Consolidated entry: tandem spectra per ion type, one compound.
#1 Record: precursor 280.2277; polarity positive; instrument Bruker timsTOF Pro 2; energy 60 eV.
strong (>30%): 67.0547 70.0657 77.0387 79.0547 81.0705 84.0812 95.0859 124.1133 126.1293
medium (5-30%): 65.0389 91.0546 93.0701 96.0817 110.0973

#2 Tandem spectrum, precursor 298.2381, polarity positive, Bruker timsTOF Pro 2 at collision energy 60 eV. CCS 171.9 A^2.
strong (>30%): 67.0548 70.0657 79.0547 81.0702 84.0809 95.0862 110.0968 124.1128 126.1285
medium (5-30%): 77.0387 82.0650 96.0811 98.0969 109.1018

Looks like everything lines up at 297.2310 from 280.2277 as [M+H-H2O]+; 297.2308 from 298.2381 as [M+H]+ neutral.
- What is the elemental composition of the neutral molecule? C17H31NO3
- Peak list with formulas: from the [M+H]+ precursor, 126.1285 C8H16N+, 95.0862 C7H11+, 81.0702 C6H9+, 79.0547 C6H7+, 67.0548 C5H7+
- Putative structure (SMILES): COCCC1CCCCN(C(=O)CC2(O)CCCCC2)C1
